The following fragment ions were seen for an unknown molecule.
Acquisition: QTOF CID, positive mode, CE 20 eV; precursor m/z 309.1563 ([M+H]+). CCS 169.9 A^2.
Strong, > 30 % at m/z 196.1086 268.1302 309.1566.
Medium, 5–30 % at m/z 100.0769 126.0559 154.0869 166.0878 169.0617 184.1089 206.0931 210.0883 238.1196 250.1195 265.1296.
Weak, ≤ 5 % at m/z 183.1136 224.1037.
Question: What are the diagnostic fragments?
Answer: 100.0769 = methylene-morpholinium
Question: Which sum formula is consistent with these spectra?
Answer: C14H20N4O4
Question: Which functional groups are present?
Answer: amide, morpholine
Question: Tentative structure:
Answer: CC(=O)N1CC(C(=O)N2CCOC(C)C2c2nc(C)no2)C1
